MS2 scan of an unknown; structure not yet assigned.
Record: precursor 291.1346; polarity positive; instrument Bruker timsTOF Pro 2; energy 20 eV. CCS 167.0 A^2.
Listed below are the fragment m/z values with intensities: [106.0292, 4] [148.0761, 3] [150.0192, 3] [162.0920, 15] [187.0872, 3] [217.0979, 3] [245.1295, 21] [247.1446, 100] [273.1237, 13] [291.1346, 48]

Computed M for [M+H]+: 291.1346 - 1.0073 = 290.1273
Candidates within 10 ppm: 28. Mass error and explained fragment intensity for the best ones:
C15H18N2O4 +2.3 ppm, 100%
C13H20F2N2OS +3.0 ppm, 23%
C11H22F3O3P +5.0 ppm, 69%
C10H19ClN6O2 +5.2 ppm, 72%
C9H19N6O3P +5.9 ppm, 86%
C15H18N2O4 explains the most fragment signal, so it is taken as the formula (+2.3 ppm, 8 rings plus double bonds).
Breaking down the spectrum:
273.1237 C15H17N2O3+, loss of water (H2O)
247.1446 C14H19N2O2+, loss of carbon dioxide (CO2)
245.1295 C14H17N2O2+, loss of formic acid (or H2O + CO) (CH2O2)
187.0872 C11H11N2O+, loss of C4H8O3
106.0292 C6H4NO+, loss of C9H15NO3
Assign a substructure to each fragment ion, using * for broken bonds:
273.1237 *C(=O)c1cc(C(=O)N(CC2CCOC2)C2CC2)ccn1
247.1446 *c1cc(C(=O)N(CC2CCOC2)C2CC2)ccn1
245.1295 *c1cc(C(=O)N(CC2CCOC2)C2CC2)ccn1
It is 4-{cyclopropyl[(oxolan-3-yl)methyl]carbamoyl}pyridine-2-carboxylic acid, C15H18N2O4; SMILES string O=C(O)c1cc(C(=O)N(CC2CCOC2)C2CC2)ccn1.
